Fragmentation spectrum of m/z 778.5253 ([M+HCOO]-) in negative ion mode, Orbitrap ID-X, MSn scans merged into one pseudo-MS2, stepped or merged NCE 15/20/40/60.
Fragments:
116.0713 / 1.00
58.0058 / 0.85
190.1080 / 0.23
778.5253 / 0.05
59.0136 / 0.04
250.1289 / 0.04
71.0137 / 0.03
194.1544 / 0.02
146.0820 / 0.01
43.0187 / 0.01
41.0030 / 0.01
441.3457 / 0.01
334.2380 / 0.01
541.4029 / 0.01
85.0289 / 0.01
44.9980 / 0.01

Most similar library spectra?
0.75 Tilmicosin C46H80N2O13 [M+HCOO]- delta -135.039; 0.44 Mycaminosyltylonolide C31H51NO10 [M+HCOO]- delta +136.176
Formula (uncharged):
C41H71N3O8
Fragmentation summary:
190.1080 C8H16NO4-, 116.0713 C5H10NO2-, 59.0136 C2H3O2-
Predicted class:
Organooxygen compounds
Which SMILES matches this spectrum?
CCC1OC(=O)CC(O)C(C)C(OC2OC(C)C(O)C(N(C)C)C2O)C(CCN2CCCCC2)CC(C)C(=O)C=CC(C)=CC1CN1CCCCC1
Chemical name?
Tildipirosin
